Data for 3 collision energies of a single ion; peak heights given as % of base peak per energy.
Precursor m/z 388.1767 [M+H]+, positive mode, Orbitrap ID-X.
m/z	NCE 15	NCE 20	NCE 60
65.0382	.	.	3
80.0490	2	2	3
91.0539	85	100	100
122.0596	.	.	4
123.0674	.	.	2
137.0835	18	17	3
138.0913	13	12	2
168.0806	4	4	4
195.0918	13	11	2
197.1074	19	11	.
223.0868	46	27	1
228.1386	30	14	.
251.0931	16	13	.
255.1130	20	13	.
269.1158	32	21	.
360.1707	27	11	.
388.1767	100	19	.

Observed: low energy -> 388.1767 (C22H22N5O2+) base peak; high energy -> 91.0539 (C7H7+) base peak.
1. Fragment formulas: 251.0931 C14H11N4O+; 138.0913 C8H12NO+; 137.0835 C8H11NO+; 91.0539 C7H7+
2. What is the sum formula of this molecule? C22H21N5O2
3. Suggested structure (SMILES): COc1ccc(C)cc1NC(=O)c1nnn(Cc2ccccc2)c1-n1cccc1
